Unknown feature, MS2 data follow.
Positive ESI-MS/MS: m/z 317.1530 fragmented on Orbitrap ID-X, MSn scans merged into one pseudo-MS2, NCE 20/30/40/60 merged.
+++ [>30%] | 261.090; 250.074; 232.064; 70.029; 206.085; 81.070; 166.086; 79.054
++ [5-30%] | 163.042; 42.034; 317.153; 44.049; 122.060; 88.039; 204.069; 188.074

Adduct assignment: [M+H]+
Monoisotopic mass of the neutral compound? 316.1457
Parent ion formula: C14H25N2O4S+
Annotate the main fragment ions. 261.090 C10H17N2O4S+; 232.064 C9H14NO4S+; 70.029 C3H4NO+
Annotation, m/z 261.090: C10H17N2O4S+
What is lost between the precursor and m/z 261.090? C4H8
Based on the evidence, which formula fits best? C14H24N2O4S
Rings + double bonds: 4
Substructures: sulfone, urea, morpholine, prenyl
Canonical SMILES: CC(C)=CCNC(=O)N1CCOC2(CCS(=O)(=O)CC2)C1
